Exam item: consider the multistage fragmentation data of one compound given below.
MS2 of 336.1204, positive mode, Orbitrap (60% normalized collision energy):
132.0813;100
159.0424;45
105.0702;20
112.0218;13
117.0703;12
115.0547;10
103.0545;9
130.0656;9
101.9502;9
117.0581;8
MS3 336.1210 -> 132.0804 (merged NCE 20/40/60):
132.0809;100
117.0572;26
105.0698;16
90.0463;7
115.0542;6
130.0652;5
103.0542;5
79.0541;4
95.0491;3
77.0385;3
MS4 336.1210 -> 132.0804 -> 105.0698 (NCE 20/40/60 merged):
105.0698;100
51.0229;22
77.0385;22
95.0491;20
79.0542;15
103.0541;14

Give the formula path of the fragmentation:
C18H17F3NO2+ -(C9H7F3O2)-> C9H10N+ -(CHN)-> C8H9+
Q: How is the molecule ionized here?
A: [M+H]+
Q: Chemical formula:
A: C18H16F3NO2
Q: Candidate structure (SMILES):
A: FC(F)(F)c1cccc(C(O)C(=O)N2CCc3ccccc3C2)c1
